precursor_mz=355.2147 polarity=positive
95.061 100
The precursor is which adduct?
[M+H]+
Neutral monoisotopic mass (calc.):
354.2067
Best-fit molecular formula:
C17H27FN4O3
Please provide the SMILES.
COC1(C(=O)N(C)CC2CC(F)CN2Cc2cnn(C)c2)CCOC1
Which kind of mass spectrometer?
Bruker timsTOF Pro 2
Collision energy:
60 eV
CCS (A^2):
178.6
